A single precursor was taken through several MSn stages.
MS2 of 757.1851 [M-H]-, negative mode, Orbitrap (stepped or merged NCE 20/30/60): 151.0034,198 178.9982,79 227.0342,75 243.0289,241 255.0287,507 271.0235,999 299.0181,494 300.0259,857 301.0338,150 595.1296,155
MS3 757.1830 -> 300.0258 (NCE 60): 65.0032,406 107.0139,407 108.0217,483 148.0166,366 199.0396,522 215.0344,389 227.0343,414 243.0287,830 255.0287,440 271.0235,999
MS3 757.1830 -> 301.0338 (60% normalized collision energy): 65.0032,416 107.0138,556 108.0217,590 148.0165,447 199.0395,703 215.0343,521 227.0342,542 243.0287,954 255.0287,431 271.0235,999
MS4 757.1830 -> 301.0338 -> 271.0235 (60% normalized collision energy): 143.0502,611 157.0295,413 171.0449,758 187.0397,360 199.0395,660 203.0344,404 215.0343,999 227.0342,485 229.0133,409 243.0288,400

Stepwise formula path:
C32H37O21- -(C17H29O14)-> C15H8O7-
C32H37O21- -(C17H28O14)-> C15H9O7- -(CH2O)-> C14H7O6-
{"formula": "C32H38O21", "smiles": "c1cc(O)c(O)cc1-c1oc2cc(O)cc(O)c2c(=O)c1OC1OC(CO)C(O)C(OC2OC(CO)C(O)C(O)C2OC2OCC(O)C(O)C2O)C1O"}
